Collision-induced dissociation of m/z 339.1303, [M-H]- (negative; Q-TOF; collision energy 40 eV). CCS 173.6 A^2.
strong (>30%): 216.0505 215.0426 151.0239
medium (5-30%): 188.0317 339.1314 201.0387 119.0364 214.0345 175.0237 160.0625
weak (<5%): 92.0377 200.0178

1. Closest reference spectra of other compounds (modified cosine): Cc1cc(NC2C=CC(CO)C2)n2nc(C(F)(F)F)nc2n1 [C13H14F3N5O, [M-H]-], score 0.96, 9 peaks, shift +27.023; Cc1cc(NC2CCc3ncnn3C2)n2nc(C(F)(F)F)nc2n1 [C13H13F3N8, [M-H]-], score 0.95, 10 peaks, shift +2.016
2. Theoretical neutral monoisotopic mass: 340.1372
3. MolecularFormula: C13H15F3N8
4. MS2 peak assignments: 216.0505 C7H5F3N5-; 214.0345 C7H3F3N5-; 201.0387 C7H4F3N4-; 160.0625 C7H6N5-
5. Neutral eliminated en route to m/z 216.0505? C6H9N3
6. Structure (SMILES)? Cc1cc(NCCCc2ncnn2C)n2nc(C(F)(F)F)nc2n1
